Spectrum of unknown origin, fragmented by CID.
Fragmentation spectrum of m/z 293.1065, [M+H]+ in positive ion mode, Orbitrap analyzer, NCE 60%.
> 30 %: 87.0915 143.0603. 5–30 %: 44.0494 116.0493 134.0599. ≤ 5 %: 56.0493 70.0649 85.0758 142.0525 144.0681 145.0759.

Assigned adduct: [M+H]+. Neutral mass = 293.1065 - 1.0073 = 292.0992 Da.
Taking C13H16N4O2S from the 21 candidates at 5 ppm (-0.6 ppm error, RDBE 8).
The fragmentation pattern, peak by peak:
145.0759 C9H9N2+, loss of C4H8N2O2S
144.0681 C9H8N2+, loss of C4H9N2O2S
143.0603 C9H7N2+, loss of C4H10N2O2S
87.0915 C4H11N2+, loss of C9H6N2O2S
44.0494 C2H6N+, loss of C11H11N3O2S
Match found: C13H16N4O2S / O=S(=O)(Nc1cccc2cccnc12)N1CCNCC1
